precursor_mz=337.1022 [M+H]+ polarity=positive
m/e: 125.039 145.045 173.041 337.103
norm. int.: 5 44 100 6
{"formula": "C16H17FN2O3S", "fragments": "145.045 C10H6F+", "name": "1-(4-fluoronaphthalene-1-carbonyl)piperidine-3-sulfonamide", "smiles": "C1(S(N)(=O)=O)CCCN(C(=O)c2ccc(F)c3ccccc23)C1", "instrument": "Bruker timsTOF Pro 2", "collision_energy": "20/40/60 eV combined", "ccs": "171.2"}
